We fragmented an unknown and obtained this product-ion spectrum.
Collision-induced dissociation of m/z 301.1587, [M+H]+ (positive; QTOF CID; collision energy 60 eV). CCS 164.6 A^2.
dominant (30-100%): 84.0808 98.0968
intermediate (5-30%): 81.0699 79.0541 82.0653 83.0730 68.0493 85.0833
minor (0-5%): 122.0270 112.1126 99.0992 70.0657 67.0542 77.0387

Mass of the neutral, [M+H]+ basis: 301.1587 - 1.0073 = 300.1514 Da
formula_candidates=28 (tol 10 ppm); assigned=C14H24N2O3S; error=+2.2 ppm; rdbe=4
Proposed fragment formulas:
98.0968 C6H12N+, loss of C8H13NO3S
84.0808 C5H10N+, loss of C9H15NO3S; tetrahydropyridinium (piperidine type)
83.0730 C5H9N+, loss of C9H16NO3S
82.0653 C5H8N+, loss of C9H17NO3S
81.0699 C6H9+, loss of C8H16N2O3S
79.0541 C6H7+, loss of C8H18N2O3S
68.0493 C4H6N+, loss of C10H19NO3S
Verdict: C1(C2(NC(=O)C3CCCN(S(=O)(=O)CC)C3)CC2)CC1 (formula C14H24N2O3S).
